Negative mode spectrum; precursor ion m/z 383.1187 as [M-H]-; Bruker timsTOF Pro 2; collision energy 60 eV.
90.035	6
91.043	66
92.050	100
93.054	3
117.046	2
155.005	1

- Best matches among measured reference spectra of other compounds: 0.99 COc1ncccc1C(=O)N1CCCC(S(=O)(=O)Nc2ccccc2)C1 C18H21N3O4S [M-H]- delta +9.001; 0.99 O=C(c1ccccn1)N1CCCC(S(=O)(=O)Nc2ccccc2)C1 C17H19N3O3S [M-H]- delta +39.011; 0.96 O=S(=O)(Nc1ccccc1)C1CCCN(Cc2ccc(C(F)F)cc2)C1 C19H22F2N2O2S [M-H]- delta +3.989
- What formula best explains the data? C19H20N4O3S
- Name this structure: 1-{imidazo[1,2-a]pyridine-2-carbonyl}-N-phenylpiperidine-3-sulfonamide
- Putative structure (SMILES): O=C(c1cn2ccccc2n1)N1CCCC(S(=O)(=O)Nc2ccccc2)C1
